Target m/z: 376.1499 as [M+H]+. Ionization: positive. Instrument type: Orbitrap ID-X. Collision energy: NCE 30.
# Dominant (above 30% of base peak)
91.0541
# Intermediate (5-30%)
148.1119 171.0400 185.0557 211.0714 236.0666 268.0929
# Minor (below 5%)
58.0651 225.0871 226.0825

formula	C18H21N3O6
smiles	N(C(=O)OCc1ccccc1)C(C)(C)c1nc(C(=O)OC)c(O)c(=O)n1C
